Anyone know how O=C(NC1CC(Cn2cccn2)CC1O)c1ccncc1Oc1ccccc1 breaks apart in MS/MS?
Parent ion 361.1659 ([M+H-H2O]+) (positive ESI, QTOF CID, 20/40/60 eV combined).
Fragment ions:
strong (>30%): 361.166 [C21H21N4O2+] 198.056 [C12H8NO2+] 79.054 [C6H7+]
medium (5-30%): 147.092 [C9H11N2+] 77.038 [C6H5+] 69.045 [C3H5N2+]
weak (<5%): 215.081 [C12H11N2O2+] 171.046 170.062 142.063 115.053
CCS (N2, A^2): 186.6
